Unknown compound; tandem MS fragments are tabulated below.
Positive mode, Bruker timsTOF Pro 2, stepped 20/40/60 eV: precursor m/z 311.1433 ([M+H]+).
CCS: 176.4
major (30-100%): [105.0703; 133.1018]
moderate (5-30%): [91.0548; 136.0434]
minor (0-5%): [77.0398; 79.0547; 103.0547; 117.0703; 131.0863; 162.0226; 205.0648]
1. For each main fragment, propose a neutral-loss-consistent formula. 136.0434 C4H10NO2S+, 133.1018 C10H13+, 105.0703 C8H9+, 103.0547 C8H7+, 91.0548 C7H7+, 79.0547 C6H7+
2. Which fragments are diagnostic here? 91.0548 = benzyl/tropylium, 77.0398 = phenyl
3. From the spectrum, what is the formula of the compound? C15H22N2O3S
4. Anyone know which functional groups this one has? sulfone, urea, benzene ring
5. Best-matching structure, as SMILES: CCc1ccc(C(C)NC(=O)N2CCS(=O)(=O)CC2)cc1
